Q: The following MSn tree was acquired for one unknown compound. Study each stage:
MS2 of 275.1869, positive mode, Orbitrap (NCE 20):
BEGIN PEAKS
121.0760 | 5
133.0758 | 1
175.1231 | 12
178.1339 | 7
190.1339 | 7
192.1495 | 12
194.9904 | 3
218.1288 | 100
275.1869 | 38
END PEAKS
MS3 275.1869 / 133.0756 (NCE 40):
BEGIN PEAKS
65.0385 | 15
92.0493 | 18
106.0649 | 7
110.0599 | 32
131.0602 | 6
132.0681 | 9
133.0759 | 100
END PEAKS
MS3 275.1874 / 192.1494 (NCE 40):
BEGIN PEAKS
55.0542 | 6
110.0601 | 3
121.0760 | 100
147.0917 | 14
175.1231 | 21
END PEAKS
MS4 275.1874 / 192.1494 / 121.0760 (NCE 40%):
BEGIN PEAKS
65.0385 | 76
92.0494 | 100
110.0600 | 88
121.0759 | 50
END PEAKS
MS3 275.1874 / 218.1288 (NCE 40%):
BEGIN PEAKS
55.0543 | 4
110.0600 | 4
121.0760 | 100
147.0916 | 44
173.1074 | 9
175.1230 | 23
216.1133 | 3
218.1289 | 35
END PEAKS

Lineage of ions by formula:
C15H23N4O+, minus C7H14N2O gives C8H9N2+
C15H23N4O+, minus C4H5NO gives C11H18N3+, minus C4H9N gives C7H9N2+
C15H23N4O+, minus C3H7N gives C12H16N3O+
How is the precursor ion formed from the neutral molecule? [M+H]+
Predicted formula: C15H22N4O
SMILES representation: Cc1cccc(N2CCC(NC(=O)NC3CC3)CC2)n1
